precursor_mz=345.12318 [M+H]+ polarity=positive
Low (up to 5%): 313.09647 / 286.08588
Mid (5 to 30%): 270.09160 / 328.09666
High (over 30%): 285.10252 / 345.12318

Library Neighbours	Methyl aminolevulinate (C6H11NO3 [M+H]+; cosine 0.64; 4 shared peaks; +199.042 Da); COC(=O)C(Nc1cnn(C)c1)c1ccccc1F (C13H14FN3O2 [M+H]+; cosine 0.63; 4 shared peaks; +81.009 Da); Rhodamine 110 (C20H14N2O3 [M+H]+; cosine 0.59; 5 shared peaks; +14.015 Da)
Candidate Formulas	C13H26ClFN2OS2 (0.0 ppm), C21H16N2O3 (-0.5 ppm), C18H20ClF3O (+1.2 ppm), C13H18ClFN6O2 (-1.4 ppm), C16H17ClN6O (+1.9 ppm); 42 CHNOPSFCl formulas within 5 ppm
Formula	C21H16N2O3
Fragments	328.09666 C21H14NO3+, 313.09647 C20H13N2O2+, 285.10252 C19H13N2O+, 270.09160 C19H12NO+
Rdbe	15
Class	Organoheterocyclic compounds > Benzopyrans > 1-benzopyrans
Groups	ester; methoxy; aniline nitrogen; benzene ring
Smiles	COC(=O)c1ccccc1-c1c2ccc(=N)cc-2oc2cc(N)ccc12
Name	Rhodamine 123 free base
Instrument	Orbitrap ID-X
Collision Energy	NCE 60%
